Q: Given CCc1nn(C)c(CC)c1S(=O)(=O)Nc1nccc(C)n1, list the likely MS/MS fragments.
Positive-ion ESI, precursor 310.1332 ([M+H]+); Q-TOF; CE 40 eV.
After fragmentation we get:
abundant at m/z 70.0650, 109.0762, 137.1076, 139.1235, 201.0705.
less abundant at m/z 81.0447, 83.0604, 108.0564, 110.0709, 111.0918, 122.0844, 123.0912, 153.1026, 155.0642, 172.0182.
